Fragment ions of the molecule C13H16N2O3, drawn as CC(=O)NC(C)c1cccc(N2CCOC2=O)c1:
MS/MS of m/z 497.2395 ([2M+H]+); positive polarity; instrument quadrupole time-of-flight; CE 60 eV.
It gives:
W, up to 5%: 103.0541 [C8H7+] / 117.0578 [C8H7N+] / 130.0632 / 131.0692 / 172.0749 [C11H10NO+]
M, 5 to 30%: 105.0711 [C8H9+] / 118.0657 [C8H8N+] / 131.0732 [C9H9N+] / 146.0973 [C10H12N+]
S, over 30%: 190.0869 [C11H12NO2+]
CCS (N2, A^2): 209.0
